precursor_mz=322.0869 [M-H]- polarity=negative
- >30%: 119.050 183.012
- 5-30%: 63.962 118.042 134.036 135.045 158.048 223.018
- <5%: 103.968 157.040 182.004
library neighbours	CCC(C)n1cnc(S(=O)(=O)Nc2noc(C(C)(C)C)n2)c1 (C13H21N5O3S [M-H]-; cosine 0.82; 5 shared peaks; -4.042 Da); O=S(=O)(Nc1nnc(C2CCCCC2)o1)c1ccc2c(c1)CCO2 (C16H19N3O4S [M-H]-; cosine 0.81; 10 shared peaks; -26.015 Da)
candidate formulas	C14H17N3O4S (+0.6 ppm), C6H17Cl2F2N9 (-3.2 ppm), C16H18ClNO4 (+5.4 ppm), C20H12F3N (+6.2 ppm); 65 CHNOPSFCl formulas within 10 ppm
formula	C14H17N3O4S
smiles	CC(C)(C)c1nc(NS(=O)(=O)c2ccc3c(c2)CCO3)no1
name	N-(5-tert-butyl-1,2,4-oxadiazol-3-yl)-2,3-dihydro-1-benzofuran-5-sulfonamide
instrument	Bruker timsTOF Pro 2
collision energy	60 eV
ccs	178.7
